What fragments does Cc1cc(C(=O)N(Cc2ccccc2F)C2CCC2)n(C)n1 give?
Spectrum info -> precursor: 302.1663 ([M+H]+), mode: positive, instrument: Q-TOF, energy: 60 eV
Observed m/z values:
81.0448 14
83.0292 17
95.0605 9
96.0679 5
97.0760 6
109.0451 100
109.0764 23
111.0921 5
121.0761 3
122.0712 2
123.0557 6
136.0872 6
164.0823 7
